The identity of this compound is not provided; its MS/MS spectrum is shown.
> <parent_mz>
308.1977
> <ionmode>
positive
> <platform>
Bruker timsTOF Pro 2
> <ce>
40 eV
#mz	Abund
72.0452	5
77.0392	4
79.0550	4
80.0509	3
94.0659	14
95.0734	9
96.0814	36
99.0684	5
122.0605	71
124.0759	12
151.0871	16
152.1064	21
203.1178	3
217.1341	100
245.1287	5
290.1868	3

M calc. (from [M+H]+): 308.1977 - 1.0073 = 307.1904 Da
Even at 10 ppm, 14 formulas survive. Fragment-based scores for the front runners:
C16H25N3O3 +2.7 ppm, 69%
C11H26ClN7O +5.5 ppm, 36%
C10H26N7O2P +6.1 ppm, 55%
C9H22FN9O2 +7.7 ppm, 43%
C11H23F2N7O -9.1 ppm, 41%
Fragment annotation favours C16H25N3O3, with a +2.7 ppm error and RDBE of 6.
Fragment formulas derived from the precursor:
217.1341 C13H17N2O+, loss of C3H9NO2
152.1064 C9H14NO+, loss of C7H12N2O2
151.0871 C8H11N2O+, loss of C8H15NO2
122.0605 C7H8NO+, loss of C9H18N2O2
96.0814 C6H10N+, loss of C10H16N2O3
Verdict: COc1cccc(CN2CCCC(O)(CC(=O)N(C)C)C2)n1 (formula C16H25N3O3).
